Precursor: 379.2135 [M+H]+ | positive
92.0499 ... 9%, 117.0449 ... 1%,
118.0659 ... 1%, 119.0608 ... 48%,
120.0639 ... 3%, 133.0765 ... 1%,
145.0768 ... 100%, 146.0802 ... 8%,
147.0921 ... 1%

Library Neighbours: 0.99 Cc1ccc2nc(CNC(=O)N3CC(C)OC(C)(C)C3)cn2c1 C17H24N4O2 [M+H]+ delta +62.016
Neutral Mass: 378.2056
Formula: C22H26N4O2
Precursor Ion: C22H27N4O2+
Fragments: 145.0768 C9H9N2+; 119.0608 C7H7N2+; 92.0499 C6H6N+
Smiles: COc1ccccc1NC(=O)C1CCN(Cc2cn3cc(C)ccc3n2)CC1
Instrument: Bruker timsTOF Pro 2
Collision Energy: 60 eV
Ccs: 195.9
